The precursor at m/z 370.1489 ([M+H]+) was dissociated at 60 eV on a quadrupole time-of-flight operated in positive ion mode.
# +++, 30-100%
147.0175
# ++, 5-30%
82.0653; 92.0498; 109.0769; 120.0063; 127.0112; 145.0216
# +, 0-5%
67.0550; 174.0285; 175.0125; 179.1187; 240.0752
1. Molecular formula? C16H18F3N5O2
2. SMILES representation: CC(C)c1nc(C2(NC(=O)c3cncc(C(F)(F)F)n3)CCCC2)no1
